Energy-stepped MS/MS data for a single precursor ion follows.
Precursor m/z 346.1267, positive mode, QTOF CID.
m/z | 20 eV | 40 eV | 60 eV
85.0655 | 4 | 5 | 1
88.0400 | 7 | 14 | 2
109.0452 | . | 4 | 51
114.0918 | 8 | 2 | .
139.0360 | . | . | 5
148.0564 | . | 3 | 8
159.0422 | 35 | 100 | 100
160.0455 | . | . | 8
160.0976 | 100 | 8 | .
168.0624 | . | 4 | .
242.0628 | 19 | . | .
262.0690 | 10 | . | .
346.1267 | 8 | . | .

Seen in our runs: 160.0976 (C7H14NO3+) tops the low-energy scan, 159.0422 (C8H6F3+) tops the high-energy scan.
- PRECURSOR_TYPE: [M+H]+
- Predicted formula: C16H18F3NO4
- Predicted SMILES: C1CC(N(CC(=O)O)C(=O)Cc2ccccc2C(F)(F)F)CCO1
- Can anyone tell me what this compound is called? 2-[N-(oxan-4-yl)-2-[2-(trifluoromethyl)phenyl]acetamido]acetic acid
